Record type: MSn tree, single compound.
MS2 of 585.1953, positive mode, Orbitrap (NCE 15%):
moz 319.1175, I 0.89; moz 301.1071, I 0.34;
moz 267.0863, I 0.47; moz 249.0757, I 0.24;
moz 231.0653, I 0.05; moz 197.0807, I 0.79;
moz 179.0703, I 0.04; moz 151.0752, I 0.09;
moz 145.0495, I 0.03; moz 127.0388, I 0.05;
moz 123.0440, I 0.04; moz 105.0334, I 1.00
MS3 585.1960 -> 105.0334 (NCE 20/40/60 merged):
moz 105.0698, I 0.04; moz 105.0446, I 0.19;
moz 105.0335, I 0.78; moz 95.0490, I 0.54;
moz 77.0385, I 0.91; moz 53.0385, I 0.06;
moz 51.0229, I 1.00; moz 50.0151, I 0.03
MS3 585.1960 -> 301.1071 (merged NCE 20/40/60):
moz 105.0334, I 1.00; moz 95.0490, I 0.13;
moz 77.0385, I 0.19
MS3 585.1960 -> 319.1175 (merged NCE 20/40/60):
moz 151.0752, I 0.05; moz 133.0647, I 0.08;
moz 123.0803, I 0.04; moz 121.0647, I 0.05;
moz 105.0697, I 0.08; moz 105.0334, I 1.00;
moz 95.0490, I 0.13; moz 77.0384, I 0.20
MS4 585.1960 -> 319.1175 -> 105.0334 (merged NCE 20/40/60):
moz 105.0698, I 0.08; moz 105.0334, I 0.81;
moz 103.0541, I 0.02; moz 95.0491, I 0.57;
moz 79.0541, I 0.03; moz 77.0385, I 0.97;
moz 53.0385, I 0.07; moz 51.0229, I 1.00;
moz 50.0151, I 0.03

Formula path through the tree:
C30H33O12+ -(C23H28O11)-> C7H5O+
C30H33O12+ -(C13H16O7)-> C17H17O5+
C30H33O12+ -(C13H14O6)-> C17H19O6+ -(C10H14O5)-> C7H5O+
{"adduct": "[M+H]+", "formula": "C30H32O12", "name": "Benzoylalbiflorin", "smiles": "CC12CC(O)C3CC1(OC1OC(COC(=O)c4ccccc4)C(O)C(O)C1O)C3(COC(=O)c1ccccc1)C(=O)O2", "main_family": "Paeoniaceae"}
